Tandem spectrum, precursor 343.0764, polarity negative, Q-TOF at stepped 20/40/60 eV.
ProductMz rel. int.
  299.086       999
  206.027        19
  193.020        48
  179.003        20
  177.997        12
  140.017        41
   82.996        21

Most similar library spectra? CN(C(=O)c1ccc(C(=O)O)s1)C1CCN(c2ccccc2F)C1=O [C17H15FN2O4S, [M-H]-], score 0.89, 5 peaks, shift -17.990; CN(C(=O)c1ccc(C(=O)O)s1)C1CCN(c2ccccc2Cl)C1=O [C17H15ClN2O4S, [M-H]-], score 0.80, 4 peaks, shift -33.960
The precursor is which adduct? [M-H]-
Formula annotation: C17H16N2O4S
Elemental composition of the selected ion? C17H15N2O4S-
MS2 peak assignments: 299.086 C16H15N2O2S-, 193.020 C9H7NO2S-, 140.017 C6H6NOS-
Structure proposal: N1(c2ccccc2)CCC(N(C)C(=O)c2ccc(C(=O)O)s2)C1=O
